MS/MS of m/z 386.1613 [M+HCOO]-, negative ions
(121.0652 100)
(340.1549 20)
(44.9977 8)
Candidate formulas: C20H23NO4 (+1.1 ppm), C14H29Cl2N3O2 (-1.7 ppm), C17H24FNO5 (-2.2 ppm), C15H24ClN5O2 (+3.6 ppm); 18 CHNOPSFCl formulas within 5 ppm. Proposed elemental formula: C20H23NO4. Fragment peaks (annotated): 340.1549 C20H22NO4-, 121.0652 C8H9O-, 44.9977 CHO2-. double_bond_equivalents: 10. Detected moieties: ester, amide, methoxy, benzene ring. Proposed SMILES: COC(=O)c1cccc(NC(=O)CCCOc2ccc(C)cc2C)c1. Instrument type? Orbitrap ID-X. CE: stepped or merged NCE 15/20/60.
